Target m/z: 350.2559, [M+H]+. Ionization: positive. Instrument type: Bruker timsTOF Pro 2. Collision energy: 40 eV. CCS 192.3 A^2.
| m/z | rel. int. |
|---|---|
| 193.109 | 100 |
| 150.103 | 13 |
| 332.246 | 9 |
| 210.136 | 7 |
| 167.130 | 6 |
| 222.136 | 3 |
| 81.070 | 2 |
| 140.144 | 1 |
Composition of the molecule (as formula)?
C18H31N5O2
SMILES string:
CCc1nc2n(n1)CC(NC(=O)NCC(C)(O)C1CCCCC1)CC2
